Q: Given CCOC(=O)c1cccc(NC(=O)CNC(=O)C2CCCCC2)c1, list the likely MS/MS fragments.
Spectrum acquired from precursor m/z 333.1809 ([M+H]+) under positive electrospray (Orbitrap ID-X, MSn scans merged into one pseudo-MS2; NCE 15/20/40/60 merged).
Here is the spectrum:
ProductMz|Intensity|Ion
168.102|0.82|C9H14NO2+
140.107|0.11|C8H14NO+
112.112|0.26|C7H14N+
111.080|0.41|C7H11O+
95.085|0.08|C7H11+
83.085|1.00|C6H11+
67.054|0.03|C5H7+
55.054|0.68|C4H7+
